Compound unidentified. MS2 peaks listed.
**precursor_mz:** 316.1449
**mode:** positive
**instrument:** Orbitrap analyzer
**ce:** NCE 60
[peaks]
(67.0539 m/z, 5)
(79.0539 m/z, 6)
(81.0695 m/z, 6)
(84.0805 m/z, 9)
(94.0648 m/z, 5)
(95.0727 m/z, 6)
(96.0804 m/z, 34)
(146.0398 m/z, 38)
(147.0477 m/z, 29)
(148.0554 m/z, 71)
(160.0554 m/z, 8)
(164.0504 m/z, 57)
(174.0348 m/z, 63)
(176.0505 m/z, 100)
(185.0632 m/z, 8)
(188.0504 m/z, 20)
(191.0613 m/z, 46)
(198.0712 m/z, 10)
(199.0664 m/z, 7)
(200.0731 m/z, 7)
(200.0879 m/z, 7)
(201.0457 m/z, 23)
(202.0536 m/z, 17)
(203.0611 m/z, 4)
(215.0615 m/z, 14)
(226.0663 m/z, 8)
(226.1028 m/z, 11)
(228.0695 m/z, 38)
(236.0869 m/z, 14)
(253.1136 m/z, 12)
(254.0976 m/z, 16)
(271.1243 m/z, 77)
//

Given [M+H]+, one obtains M = 316.1449 - 1.0073 = 315.1376 Da.
Note: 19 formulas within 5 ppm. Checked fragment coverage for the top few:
C10H26N3O4PS -1.7 ppm, 89%
C17H18FN3O2 -2.2 ppm, 96%
C8H20F2N7O2P -2.5 ppm, 91%
Fragment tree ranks C17H18FN3O2 first (-2.2 ppm, RDBE 10).
Diagnostic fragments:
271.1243 C16H16FN2O+, loss of formamide (or NH3 + CO) (CH3NO)
191.0613 C10H8FN2O+, loss of C7H11NO
176.0505 C10H7FNO+, loss of C7H12N2O
174.0348 C10H5FNO+, loss of C7H14N2O
148.0554 C9H7FN+, loss of C8H12N2O2
Spectrum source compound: NC(=O)C1(NC(=O)c2cnc3ccc(F)cc3c2)CCCCC1, C17H18FN3O2.
